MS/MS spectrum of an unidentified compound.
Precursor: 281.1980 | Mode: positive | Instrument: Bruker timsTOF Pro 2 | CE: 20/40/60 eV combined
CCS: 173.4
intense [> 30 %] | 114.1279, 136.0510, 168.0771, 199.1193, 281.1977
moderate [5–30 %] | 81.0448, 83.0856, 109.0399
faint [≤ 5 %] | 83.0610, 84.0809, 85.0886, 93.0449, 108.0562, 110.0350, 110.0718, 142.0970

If [M+H]+ is correct, the neutral compound is 281.1980 - 1.0073 = 280.1907 Da.
Within 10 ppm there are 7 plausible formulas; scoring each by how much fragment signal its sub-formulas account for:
C11H25FN4O3 -1.2 ppm, 17%
C14H24N4O2 +2.8 ppm, 99%
C9H25ClN8 +5.9 ppm, 32%
C14H24N4O2 accounts for the largest share of fragment intensity and is selected (+2.8 ppm, RDBE 5).
Taking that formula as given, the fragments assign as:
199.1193 C8H15N4O2+, loss of C6H10
168.0771 C7H10N3O2+, loss of C7H15N
136.0510 C6H6N3O+, loss of C8H19NO
114.1279 C7H16N+, loss of C7H9N3O2
109.0399 C5H5N2O+, loss of C9H20N2O
83.0856 C6H11+, loss of C8H14N4O2
81.0448 C4H5N2+, loss of C10H20N2O2
Annotated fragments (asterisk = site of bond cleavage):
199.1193 *N(C)C(=O)Nc1cnn(CCOC)c1
168.0771 *C(=O)Nc1cnn(CCOC)c1
136.0510 *CCn1cc(NC(*)=O)cn1
114.1279 *N(C)C(C)C1(C)CC1
Solution: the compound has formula C14H24N4O2 and SMILES COCCn1cc(NC(=O)N(C)C(C)C2(C)CC2)cn1.
